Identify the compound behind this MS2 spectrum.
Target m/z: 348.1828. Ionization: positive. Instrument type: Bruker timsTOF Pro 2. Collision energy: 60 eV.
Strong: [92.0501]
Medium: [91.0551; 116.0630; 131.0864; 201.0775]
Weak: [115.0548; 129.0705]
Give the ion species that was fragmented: [M+H]+
Note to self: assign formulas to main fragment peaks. 131.0864 C10H11+; 92.0501 C6H6N+; 91.0551 C7H7+
Neutral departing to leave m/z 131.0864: C10H11N5O
Formula: C20H21N5O
Which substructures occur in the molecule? urea; benzene ring; pyridine; pyrrolidine; pyrazole
Predicted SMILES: O=C(Nc1ccnn1Cc1ccccn1)N1CCC(c2ccccc2)C1
What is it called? 3-phenyl-N-{1-[(pyridin-2-yl)methyl]-1H-pyrazol-5-yl}pyrrolidine-1-carboxamide
